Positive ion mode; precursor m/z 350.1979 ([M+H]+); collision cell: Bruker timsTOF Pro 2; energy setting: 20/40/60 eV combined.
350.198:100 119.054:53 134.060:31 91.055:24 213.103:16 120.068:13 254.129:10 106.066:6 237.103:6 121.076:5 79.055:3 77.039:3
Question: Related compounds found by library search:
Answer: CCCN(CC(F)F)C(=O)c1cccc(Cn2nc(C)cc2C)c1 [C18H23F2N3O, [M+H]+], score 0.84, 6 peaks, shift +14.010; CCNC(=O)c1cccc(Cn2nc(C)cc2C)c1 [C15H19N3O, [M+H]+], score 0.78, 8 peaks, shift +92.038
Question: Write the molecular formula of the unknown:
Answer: C20H23N5O
Question: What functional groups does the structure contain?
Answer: amide, benzene ring, pyrazole
Question: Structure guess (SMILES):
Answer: Cc1cc(C)n(Cc2cccc(C(=O)NC3CCc4[nH]ncc4C3)c2)n1
